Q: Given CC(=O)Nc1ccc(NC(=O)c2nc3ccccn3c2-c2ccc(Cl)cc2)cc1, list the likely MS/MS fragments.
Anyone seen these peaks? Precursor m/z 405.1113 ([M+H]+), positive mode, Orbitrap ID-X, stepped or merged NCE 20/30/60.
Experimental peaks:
	133.076|25
	192.068|30
	220.063|63
	226.029|3
	227.037|14
	255.032|4
	273.042|100
	405.112|11
